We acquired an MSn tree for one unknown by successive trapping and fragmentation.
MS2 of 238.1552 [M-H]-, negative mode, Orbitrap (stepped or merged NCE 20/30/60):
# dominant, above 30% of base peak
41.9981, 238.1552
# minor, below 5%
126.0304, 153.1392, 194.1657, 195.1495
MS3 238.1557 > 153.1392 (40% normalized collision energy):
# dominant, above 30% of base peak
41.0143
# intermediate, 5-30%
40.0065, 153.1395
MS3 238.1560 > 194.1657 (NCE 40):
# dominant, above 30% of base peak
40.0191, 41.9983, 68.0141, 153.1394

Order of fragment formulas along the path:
C12H20N3O2- -(CO2)-> C11H20N3-
{"formula": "C12H21N3O2", "class": "Diazines / Pyrimidines and pyrimidine derivatives", "smiles": "CCCCCCCCNc1cc(=O)[nH]c(=O)[nH]1"}
